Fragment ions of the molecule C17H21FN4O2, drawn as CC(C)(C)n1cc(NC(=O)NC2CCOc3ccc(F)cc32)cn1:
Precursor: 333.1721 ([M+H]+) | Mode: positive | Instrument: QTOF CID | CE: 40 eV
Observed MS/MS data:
82.040, 2 / 84.055, 3 / 103.054, 9 / 110.035, 100 / 123.061, 31 / 127.062, 15 / 151.056, 89 / 277.109, 5
